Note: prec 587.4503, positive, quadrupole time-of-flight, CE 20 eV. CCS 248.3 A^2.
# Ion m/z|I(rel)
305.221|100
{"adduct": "[2M+Na]+", "neutral_mass": "282.2307", "formula": "C16H30N2O2", "fragments": "305.221 C16H30N2NaO2+"}
